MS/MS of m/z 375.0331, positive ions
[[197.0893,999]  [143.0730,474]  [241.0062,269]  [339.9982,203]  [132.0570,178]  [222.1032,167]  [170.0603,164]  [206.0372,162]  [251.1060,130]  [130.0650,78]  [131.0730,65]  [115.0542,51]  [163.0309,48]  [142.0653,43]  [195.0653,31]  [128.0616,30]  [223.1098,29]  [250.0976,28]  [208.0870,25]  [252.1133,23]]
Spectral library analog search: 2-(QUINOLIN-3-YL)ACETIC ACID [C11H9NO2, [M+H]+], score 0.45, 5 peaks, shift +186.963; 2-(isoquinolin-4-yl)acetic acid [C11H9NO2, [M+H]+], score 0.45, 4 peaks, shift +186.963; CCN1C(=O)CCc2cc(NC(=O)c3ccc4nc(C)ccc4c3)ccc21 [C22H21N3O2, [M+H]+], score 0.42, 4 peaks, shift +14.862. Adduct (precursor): [M+NH4]+. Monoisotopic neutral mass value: 357.0005. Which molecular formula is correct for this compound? C12H14Cl2FNO4S. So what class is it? Benzenesulfonyl compounds. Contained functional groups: amide; sulfone; alcohol; benzene ring. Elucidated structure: CS(=O)(=O)c1ccc(C(O)C(CF)NC(=O)C(Cl)Cl)cc1. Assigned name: Florfenicol. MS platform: Orbitrap ID-X. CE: stepped or merged NCE 15/20/60.
